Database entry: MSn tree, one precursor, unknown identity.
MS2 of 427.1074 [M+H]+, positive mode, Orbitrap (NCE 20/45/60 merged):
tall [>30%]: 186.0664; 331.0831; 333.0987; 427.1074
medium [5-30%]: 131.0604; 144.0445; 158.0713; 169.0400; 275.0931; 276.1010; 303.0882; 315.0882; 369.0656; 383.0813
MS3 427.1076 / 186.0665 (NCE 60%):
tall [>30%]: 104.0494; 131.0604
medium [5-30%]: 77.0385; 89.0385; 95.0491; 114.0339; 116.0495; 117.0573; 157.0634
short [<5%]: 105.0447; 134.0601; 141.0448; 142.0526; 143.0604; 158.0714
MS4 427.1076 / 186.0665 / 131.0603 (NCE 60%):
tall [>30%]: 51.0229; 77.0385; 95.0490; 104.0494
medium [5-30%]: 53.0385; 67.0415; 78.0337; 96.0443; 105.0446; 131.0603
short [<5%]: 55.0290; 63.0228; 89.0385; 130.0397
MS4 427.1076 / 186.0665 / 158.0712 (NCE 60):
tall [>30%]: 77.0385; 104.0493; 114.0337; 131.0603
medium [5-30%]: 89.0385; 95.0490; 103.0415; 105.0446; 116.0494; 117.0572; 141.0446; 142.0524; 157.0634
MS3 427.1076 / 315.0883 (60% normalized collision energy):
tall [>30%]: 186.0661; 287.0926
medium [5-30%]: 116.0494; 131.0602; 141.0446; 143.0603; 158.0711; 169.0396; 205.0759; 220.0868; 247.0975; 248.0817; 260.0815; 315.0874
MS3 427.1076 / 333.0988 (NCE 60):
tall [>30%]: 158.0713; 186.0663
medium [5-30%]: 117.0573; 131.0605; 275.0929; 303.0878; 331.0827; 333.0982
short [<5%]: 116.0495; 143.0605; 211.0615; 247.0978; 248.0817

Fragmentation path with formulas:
C20H19N4O5S+, minus C2H8O3S gives C18H11N4O2+
C20H19N4O5S+, minus C2H6O2S gives C18H13N4O3+
1. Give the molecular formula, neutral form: C20H18N4O5S
2. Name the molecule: 6-(2,3-dimethoxyphenyl)-3-(methylsulfonyl)-1-phenyl-1,5-dihydro-4H-pyrazolo[3,4-d]pyrimidin-4-one
3. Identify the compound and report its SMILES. COc1cccc(-c2nc3c(c(S(C)(=O)=O)nn3-c3ccccc3)c(=O)[nH]2)c1OC
